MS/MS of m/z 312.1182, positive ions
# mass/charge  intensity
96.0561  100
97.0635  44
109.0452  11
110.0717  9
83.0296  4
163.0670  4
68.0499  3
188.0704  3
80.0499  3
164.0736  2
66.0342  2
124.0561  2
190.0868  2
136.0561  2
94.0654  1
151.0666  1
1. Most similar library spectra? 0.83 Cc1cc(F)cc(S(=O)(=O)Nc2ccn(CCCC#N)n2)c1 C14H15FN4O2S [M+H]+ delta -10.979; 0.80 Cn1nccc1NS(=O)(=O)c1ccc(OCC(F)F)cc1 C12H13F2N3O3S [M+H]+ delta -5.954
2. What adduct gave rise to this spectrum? [M+H]+
3. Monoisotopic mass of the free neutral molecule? 311.1104
4. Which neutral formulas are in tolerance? C15H22NO2PS (+0.1 ppm), C14H18FN3O2S (+1.8 ppm), C13H17N3O6 (-2.6 ppm), C12H22ClNO6 (-8.5 ppm); 38 CHNOPSFCl formulas within 10 ppm
5. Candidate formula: C14H18FN3O2S
6. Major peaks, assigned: 110.0717 C5H8N3+, 109.0452 C7H6F+, 96.0561 C4H6N3+
7. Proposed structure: CCCCc1cc(NS(=O)(=O)c2cc(C)cc(F)c2)[nH]n1
8. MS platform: Bruker timsTOF Pro 2
9. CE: 60 eV
10. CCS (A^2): 178.2
